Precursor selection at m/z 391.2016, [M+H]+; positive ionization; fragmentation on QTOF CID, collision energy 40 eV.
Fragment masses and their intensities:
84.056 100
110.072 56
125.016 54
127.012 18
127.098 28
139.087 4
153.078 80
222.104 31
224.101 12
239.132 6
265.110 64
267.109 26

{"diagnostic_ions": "125.016 = chlorobenzyl", "formula": "C19H27ClN6O", "rdbe": "9", "groups": "tertiary amine; urea; benzene ring; piperidine; aryl chloride", "smiles": "CC(NC(=O)NCC1CCN(Cc2ccccc2Cl)CC1)c1nncn1C"}
